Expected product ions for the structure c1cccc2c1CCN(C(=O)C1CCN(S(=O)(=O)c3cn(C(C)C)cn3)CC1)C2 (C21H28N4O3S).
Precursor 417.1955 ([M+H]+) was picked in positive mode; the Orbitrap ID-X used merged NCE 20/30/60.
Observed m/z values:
m/z = 67.0540 | relInt = 5 | label = C5H7+; m/z = 70.0649 | relInt = 4 | label = C4H8N+; m/z = 82.0649 | relInt = 12 | label = C5H8N+; m/z = 132.0807 | relInt = 4 | label = C9H10N+; m/z = 134.0963 | relInt = 15 | label = C9H12N+; m/z = 141.0480 | relInt = 6; m/z = 149.0015 | relInt = 7; m/z = 157.0429 | relInt = 6 | label = C6H9N2OS+; m/z = 159.0585 | relInt = 4 | label = C6H11N2OS+; m/z = 160.0175 | relInt = 10 | label = C4H6N3O2S+;
m/z = 191.0486 | relInt = 41 | label = C6H11N2O3S+; m/z = 202.0646 | relInt = 23 | label = C7H12N3O2S+; m/z = 256.1112 | relInt = 42 | label = C11H18N3O2S+; m/z = 284.1064 | relInt = 58 | label = C12H18N3O3S+; m/z = 307.1112 | relInt = 11 | label = C15H19N2O3S+; m/z = 417.1952 | relInt = 100 | label = C21H29N4O3S+
